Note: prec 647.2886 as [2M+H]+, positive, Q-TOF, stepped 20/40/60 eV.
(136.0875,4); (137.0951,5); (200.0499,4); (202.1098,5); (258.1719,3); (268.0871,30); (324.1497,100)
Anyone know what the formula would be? C14H21N5O2S. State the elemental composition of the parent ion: C28H43N10O4S2+. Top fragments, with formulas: 136.0875 C7H10N3+. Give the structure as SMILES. Cc1c(C2CC2)n[nH]c1NS(=O)(=O)c1cnn(C(C)(C)C)c1. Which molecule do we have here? 1-tert-butyl-N-(3-cyclopropyl-4-methyl-1H-pyrazol-5-yl)-1H-pyrazole-4-sulfonamide.
